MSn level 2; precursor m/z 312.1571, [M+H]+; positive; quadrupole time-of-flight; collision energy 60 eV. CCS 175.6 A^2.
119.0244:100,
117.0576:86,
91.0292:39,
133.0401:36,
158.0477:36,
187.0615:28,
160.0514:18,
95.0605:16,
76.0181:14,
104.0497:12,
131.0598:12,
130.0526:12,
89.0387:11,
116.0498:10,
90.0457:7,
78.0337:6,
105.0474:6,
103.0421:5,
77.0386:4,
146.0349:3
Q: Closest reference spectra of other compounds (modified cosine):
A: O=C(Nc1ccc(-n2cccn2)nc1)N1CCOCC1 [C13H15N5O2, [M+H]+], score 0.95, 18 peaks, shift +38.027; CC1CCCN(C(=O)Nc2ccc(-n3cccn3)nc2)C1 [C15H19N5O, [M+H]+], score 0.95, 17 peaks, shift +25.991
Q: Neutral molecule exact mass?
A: 311.1495
Q: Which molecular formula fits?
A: C15H17N7O
Q: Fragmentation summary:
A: 187.0615 C9H7N4O+, 160.0514 C8H6N3O+, 133.0401 C7H5N2O+, 119.0244 C6H3N2O+, 91.0292 C5H3N2+
Q: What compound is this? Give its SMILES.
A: CN(Cc1cnn(C)c1)C(=O)Nc1ccc(-n2cccn2)nc1
